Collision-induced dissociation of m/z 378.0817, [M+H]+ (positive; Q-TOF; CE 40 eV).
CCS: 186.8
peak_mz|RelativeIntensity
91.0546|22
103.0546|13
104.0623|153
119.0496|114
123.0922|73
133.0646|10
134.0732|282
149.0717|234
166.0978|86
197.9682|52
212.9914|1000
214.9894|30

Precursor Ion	C17H21BrN3O2+
Fragments	212.9914 C9H10BrO+; 166.0978 C8H12N3O+; 149.0717 C8H9N2O+; 134.0732 C7H8N3+; 123.0922 C7H11N2+; 104.0623 C8H8+
Formula	C17H20BrN3O2
Groups	amide, methoxy, benzene ring, pyrazole, aryl bromide
Name	N-[1-(4-bromo-2-methoxyphenyl)ethyl]-4H,5H,6H,7H-pyrazolo[1,5-a]pyridine-3-carboxamide
Smiles	COc1cc(Br)ccc1C(C)NC(=O)c1cnn2c1CCCC2
